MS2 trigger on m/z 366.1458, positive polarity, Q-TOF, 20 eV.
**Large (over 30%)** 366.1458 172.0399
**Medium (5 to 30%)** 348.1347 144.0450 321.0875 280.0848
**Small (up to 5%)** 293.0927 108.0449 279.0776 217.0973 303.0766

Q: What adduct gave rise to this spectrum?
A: [M+H]+
Q: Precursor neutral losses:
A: H2O (water) to 348.1347; C2H7N (dimethylamine or ethylamine) to 321.0875
Q: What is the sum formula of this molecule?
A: C20H19N3O4
Q: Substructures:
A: amide; benzene ring; pyridine
Q: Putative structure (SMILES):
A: CN(C)C(=O)COc1ccc(NC(=O)c2cc3ccccc3c(=O)[nH]2)cc1
